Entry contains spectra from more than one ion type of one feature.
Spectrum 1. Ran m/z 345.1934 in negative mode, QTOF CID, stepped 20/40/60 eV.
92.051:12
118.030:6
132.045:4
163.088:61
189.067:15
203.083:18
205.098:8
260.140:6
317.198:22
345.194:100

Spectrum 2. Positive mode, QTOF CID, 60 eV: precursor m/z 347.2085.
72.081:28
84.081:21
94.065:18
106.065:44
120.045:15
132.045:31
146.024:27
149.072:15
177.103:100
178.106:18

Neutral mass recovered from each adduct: 346.2007 from 345.1934 as [M-H]-; 346.2012 from 347.2085 as [M+H]+.
1. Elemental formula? C18H26N4O3
2. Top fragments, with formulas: from the [M-H]- precursor, 317.198 C17H25N4O2-, 203.083 C11H11N2O2-, 189.067 C10H9N2O2-, 163.088 C9H11N2O-, 92.051 C6H6N-
3. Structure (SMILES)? CCC1C(=O)NCCCN1CC(=O)Nc1cccc(C(=O)NCC)c1
4. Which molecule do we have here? N-ethyl-3-{2-[(2R)-2-ethyl-3-oxo-1,4-diazepan-1-yl]acetamido}benzamide
